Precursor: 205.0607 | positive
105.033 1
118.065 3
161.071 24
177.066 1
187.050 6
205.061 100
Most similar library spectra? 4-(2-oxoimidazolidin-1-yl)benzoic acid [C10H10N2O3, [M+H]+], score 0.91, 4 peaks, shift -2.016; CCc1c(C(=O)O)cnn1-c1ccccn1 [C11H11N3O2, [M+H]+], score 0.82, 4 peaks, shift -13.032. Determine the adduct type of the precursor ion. [M+H]+. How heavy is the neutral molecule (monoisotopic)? 204.0535. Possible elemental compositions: C10H8N2O3 (-0.3 ppm), C8H10F2N2S (+0.7 ppm), C6H12F3O2P (+3.5 ppm), C5H11F3N2OS (-4.9 ppm); 6 CHNOPSFCl formulas within 5 ppm. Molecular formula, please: C10H8N2O3. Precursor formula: C10H9N2O3+. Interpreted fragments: 187.050 C10H7N2O2+, 161.071 C9H9N2O+. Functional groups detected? carboxylic acid; benzene ring; imidazole. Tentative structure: O=C(O)c1ccc(-n2cc[nH]c2=O)cc1. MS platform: Orbitrap ID-X. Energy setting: NCE 20%.
